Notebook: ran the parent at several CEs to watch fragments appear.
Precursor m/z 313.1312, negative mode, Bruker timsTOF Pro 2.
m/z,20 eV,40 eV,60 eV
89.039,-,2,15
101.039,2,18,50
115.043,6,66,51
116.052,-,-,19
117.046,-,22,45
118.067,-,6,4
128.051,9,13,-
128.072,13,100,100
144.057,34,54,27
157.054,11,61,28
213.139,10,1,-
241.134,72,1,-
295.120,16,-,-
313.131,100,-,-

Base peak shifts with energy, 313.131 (C16H17N4O3-) first, then 128.072 (C6H10NO2-) at the top of the ramp.
1. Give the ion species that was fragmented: [M-H]-
2. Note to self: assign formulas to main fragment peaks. 295.120 C16H15N4O2-; 144.057 C8H6N3-; 128.072 C6H10NO2-
3. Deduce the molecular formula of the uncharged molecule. C16H18N4O3
4. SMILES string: O=C(O)C1CCCCN1C(=O)Cn1cc(-c2ccccc2)nn1
5. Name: (2R)-1-[2-(4-phenyl-1H-1,2,3-triazol-1-yl)acetyl]piperidine-2-carboxylic acid
